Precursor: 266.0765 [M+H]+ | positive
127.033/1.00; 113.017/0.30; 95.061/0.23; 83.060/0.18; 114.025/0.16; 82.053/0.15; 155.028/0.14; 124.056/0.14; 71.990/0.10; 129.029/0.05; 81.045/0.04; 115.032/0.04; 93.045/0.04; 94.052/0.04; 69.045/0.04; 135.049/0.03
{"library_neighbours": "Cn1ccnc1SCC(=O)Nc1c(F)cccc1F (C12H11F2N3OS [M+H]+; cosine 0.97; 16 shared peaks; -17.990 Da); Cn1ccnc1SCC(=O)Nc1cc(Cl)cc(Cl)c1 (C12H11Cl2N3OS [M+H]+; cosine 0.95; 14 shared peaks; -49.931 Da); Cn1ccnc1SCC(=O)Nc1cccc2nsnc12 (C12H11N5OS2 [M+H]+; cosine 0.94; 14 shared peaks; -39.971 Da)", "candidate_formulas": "C12H12FN3OS (+2.7 ppm), C11H14ClF2NO2 (+4.2 ppm), C6H14F3N3O3S (-5.9 ppm); 27 CHNOPSFCl formulas within 10 ppm", "formula": "C12H12FN3OS", "fragments": "155.028 C6H7N2OS+, 127.033 C5H7N2S+, 124.056 C7H7FN+, 114.025 C4H6N2S+, 113.017 C4H5N2S+, 83.060 C4H7N2+, 82.053 C4H6N2+, 71.990 C2H2NS+", "smiles": "Cn1ccnc1SCC(=O)Nc1cccc(F)c1", "instrument": "Bruker timsTOF Pro 2", "collision_energy": "40 eV", "ccs": "159.0"}
